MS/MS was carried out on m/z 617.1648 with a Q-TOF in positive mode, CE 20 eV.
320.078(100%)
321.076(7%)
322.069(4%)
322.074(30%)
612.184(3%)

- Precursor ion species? [2M+Na]+
- Which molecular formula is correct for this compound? C13H16ClN3O3
- Assigned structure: O=C(O)C1CC2CCC1N2C(=O)CCn1cc(Cl)cn1
- Which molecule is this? 7-[3-(4-chloro-1H-pyrazol-1-yl)propanoyl]-7-azabicyclo[2.2.1]heptane-2-carboxylic acid
